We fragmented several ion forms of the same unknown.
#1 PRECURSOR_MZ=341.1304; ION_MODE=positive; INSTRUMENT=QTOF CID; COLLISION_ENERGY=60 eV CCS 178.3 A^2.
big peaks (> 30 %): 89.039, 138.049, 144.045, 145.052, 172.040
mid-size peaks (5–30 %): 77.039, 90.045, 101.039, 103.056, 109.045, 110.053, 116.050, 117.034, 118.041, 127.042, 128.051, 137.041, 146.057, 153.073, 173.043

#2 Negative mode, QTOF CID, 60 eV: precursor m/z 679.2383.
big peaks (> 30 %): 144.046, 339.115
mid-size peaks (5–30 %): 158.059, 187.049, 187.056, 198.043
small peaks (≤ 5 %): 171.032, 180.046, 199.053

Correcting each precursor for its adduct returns 340.1231 from 341.1304 as [M+H]+, 340.1228 from 679.2383 as [2M-H]-.
1. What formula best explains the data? C19H17FN2O3
2. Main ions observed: from the [2M-H]- precursor, 339.115 C19H16FN2O3-
3. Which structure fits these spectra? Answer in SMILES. COc1cc(CCNC(=O)c2c[nH]c(=O)c3ccccc23)ccc1F
4. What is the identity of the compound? N-[2-(4-fluoro-3-methoxyphenyl)ethyl]-1-oxo-1,2-dihydroisoquinoline-4-carboxamide
